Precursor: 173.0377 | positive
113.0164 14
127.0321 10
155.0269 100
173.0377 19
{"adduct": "[M+H]+", "candidate_formulas": "C5H10ClFO3 (+1.0 ppm), C6H8N2O2S (-1.3 ppm), C4H2F2N6 (-2.8 ppm); 4 CHNOPSFCl formulas within 5 ppm", "formula": "C6H8N2O2S", "precursor_ion": "C6H9N2O2S+", "fragments": "155.0269 C6H7N2OS+; 127.0321 C5H7N2S+; 113.0164 C4H5N2S+", "smiles": "Nc1nc(CCC(=O)O)cs1", "instrument": "Orbitrap ID-X", "collision_energy": "NCE 20"}
